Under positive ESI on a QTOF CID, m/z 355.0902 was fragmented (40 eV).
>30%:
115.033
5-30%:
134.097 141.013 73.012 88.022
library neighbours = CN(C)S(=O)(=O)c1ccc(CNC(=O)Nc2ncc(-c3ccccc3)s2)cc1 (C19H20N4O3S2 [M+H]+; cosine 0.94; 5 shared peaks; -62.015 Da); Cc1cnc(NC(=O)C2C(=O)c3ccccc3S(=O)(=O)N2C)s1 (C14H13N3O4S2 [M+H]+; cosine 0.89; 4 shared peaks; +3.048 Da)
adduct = [M+H]+
formula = C14H18N4O3S2
precursor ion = C14H19N4O3S2+
fragments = 141.013 C5H5N2OS+, 115.033 C4H7N2S+
groups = sulfonamide, urea, benzene ring, thiazole
smiles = Cc1cnc(NC(=O)NCc2ccc(S(=O)(=O)N(C)C)cc2)s1
